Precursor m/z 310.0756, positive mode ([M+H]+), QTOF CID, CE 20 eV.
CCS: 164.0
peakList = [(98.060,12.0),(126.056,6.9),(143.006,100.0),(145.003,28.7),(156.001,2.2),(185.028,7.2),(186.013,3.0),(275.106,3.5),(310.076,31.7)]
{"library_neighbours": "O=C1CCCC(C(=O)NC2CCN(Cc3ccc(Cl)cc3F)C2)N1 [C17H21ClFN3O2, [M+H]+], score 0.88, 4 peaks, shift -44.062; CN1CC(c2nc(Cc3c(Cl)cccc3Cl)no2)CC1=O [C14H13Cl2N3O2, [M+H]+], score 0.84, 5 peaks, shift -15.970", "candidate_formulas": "C14H13ClFN3O2 (+0.9 ppm), C12H9F6N3 (-5.6 ppm), C9H13F2N5O3S (-7.7 ppm); 60 CHNOPSFCl formulas within 10 ppm", "formula": "C14H13ClFN3O2", "precursor_ion": "C14H14ClFN3O2+", "groups": "lactam, benzene ring, aryl fluoride, aryl chloride", "smiles": "CC1(c2nc(Cc3ccc(F)cc3Cl)no2)CCNC1=O"}
